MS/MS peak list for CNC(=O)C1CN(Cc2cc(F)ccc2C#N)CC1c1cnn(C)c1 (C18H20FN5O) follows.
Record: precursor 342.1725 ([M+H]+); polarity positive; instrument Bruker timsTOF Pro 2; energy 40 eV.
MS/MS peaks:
* 94.066 13
* 95.062 54
* 121.077 27
* 123.080 9
* 133.077 19
* 134.041 100 (C8H5FN+)
* 135.093 40
* 136.056 11 (C8H7FN+)
* 148.088 15
* 149.077 56
* 163.067 34 (C9H8FN2+)
* 180.114 12 (C9H14N3O+)
* 201.083 21 (C12H10FN2+)
* 257.121 57 (C14H14FN4+)
* 283.136 15 (C16H16FN4+)
* 311.131 8 (C17H16FN4O+)
